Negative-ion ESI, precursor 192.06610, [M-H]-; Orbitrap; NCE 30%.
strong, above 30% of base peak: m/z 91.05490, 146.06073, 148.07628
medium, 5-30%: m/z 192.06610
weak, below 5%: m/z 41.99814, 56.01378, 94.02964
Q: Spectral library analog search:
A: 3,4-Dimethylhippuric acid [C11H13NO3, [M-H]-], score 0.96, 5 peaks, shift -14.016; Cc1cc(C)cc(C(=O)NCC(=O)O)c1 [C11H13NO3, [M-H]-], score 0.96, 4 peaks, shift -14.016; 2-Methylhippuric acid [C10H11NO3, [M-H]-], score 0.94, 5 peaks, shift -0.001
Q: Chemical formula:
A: C10H11NO3
Q: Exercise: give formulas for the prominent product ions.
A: 148.07628 C9H10NO-, 146.06073 C9H8NO-, 91.05490 C7H7-, 56.01378 C2H2NO-
Q: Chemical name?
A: 3-Methylhippuric acid
Q: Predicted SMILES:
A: Cc1cccc(C(=O)NCC(=O)O)c1
